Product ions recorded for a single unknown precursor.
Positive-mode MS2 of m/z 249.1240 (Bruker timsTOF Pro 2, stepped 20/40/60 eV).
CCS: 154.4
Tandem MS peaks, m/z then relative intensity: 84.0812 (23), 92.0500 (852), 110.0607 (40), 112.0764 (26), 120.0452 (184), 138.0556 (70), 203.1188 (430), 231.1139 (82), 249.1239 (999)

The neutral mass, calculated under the [M+H]+ assumption, is 249.1240 - 1.0073 = 248.1167 Da.
Of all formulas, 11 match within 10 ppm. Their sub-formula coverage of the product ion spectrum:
C13H16N2O3 +2.5 ppm, 100%
C7H17N6O2P +6.7 ppm, 89%
C11H13FN6 -7.5 ppm, 76%
We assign C13H16N2O3, which fits the MS/MS peaks best (+2.5 ppm; RDBE = 7).
Fragment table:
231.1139 C13H15N2O2+, loss of water (H2O)
203.1188 C12H15N2O+, loss of formic acid (or H2O + CO) (CH2O2)
138.0556 C7H8NO2+, loss of C6H9NO
120.0452 C7H6NO+, loss of C6H11NO2
110.0607 C6H8NO+, loss of C7H9NO2
92.0500 C6H6N+, loss of C7H11NO3
Suggested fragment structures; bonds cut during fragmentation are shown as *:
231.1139 *C(=O)C1(C)CCN(C(=O)c2cccc(C)n2)C1
203.1188 *C1(C)CCN(C(=O)c2cccc(C)n2)C1
138.0556 *C(=O)N1CCC(C)(C(*)=O)C1
120.0452 *C(=O)c1cccc(C)n1
The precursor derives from 3-methyl-1-(6-methylpyridine-2-carbonyl)pyrrolidine-3-carboxylic acid (C13H16N2O3), SMILES Cc1cccc(C(=O)N2CCC(C)(C(=O)O)C2)n1.
Any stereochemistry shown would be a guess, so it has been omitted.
